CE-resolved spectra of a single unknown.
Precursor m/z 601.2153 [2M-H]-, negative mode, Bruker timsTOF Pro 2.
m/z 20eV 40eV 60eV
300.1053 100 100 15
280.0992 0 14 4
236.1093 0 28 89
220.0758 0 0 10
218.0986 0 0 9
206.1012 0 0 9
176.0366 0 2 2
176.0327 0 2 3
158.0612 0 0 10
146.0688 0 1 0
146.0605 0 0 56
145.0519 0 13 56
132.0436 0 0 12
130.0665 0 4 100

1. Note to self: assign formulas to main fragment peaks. 146.0605 C9H8NO-, 132.0436 C8H6NO-, 130.0665 C9H8N-
2. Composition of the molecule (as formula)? C17H16FNO3
3. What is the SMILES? CC(C(=O)NCc1cccc(C(=O)O)c1)c1ccccc1F
